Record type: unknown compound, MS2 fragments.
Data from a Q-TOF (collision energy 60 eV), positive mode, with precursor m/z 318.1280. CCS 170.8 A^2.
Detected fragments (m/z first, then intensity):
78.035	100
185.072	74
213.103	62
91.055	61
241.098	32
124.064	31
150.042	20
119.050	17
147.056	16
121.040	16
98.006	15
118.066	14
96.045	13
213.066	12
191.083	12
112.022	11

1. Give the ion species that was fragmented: [M+H]+
2. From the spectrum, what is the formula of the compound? C16H19N3O2S
3. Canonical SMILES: COc1cccnc1N(C)C(=O)c1scnc1C1CCCC1
